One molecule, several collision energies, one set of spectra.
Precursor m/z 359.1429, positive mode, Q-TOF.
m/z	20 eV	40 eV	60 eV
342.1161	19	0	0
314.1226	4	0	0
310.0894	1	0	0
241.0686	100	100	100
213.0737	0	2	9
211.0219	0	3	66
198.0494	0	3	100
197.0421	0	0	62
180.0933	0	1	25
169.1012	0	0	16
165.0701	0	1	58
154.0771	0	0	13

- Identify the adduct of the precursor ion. [M+H]+
- Can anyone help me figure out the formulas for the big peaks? 342.1161 C19H20NO3S+; 241.0686 C15H13OS+; 198.0494 C13H10S+; 197.0421 C13H9S+
- Provide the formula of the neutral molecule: C19H22N2O3S
- Elucidated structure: C1(C)(C)Cc2cc(C(=O)NC(COC)C(N)=O)sc2-c2ccccc21
